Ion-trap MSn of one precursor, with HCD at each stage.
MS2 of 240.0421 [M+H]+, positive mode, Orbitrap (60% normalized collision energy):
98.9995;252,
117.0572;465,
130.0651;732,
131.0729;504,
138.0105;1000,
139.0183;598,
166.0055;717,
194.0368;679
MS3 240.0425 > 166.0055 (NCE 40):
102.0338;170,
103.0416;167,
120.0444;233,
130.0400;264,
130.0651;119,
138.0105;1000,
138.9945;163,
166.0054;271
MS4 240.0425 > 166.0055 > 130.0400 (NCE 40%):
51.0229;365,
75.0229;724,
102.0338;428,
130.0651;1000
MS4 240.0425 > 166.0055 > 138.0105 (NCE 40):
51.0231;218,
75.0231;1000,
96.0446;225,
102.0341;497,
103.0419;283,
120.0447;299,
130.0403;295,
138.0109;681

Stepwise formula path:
C11H11ClNO3+ -(C3H6O2)-> C8H5ClNO+ -(CO)-> C7H5ClN+
Formula	C11H10ClNO3
Smiles	O=C(O)c1cc(N2CCCC2=O)ccc1Cl
Name	2-CHLORO-5-(2-OXOPYRROLIDIN-1-YL)BENZOIC ACID
